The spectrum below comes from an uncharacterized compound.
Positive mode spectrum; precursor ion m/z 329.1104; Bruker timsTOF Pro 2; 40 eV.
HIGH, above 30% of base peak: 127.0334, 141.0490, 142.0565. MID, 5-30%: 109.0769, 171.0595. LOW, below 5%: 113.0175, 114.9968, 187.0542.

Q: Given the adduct [M+H]+, what is the neutral mass? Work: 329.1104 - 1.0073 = 328.1031 Da.
Elemental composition C13H20N4O2S2 (+1.1 ppm, RDBE 6), picked from 73 formulas within 10 ppm.
Annotated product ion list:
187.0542 C7H11N2O2S+, loss of C6H10N2S
171.0595 C7H11N2OS+, loss of C6H10N2OS
142.0565 C6H10N2S+, loss of C7H11N2O2S
141.0490 C6H9N2S+, loss of C7H12N2O2S
127.0334 C5H7N2S+, loss of C8H14N2O2S
113.0175 C4H5N2S+, loss of C9H16N2O2S
109.0769 C6H9N2+, loss of C7H12N2O2S2
Bond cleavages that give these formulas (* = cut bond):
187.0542 *S(=O)(=O)c1cn(CC(C)C)cn1
142.0565 *Nc1nc(CC)c(C)s1
141.0490 *Nc1nc(CC)c(C)s1
113.0175 *Nc1nc(*)c(C)s1
So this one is N-(4-ethyl-5-methyl-1,3-thiazol-2-yl)-1-(2-methylpropyl)-1H-imidazole-4-sulfonamide, C13H20N4O2S2, with SMILES CCc1nc(NS(=O)(=O)c2cn(CC(C)C)cn2)sc1C.
